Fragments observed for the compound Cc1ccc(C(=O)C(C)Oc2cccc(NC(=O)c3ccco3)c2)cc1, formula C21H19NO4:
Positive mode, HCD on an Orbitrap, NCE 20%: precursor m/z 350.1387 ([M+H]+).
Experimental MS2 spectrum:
95.0127:100[C5H3O2+] 98.0964:11 119.0855:14[C9H11+] 147.0804:12[C10H11O+] 204.0657:4[C11H10NO3+] 237.1149:12[C16H15NO+] 264.1020:26[C17H14NO2+] 332.1281:76[C21H18NO3+]
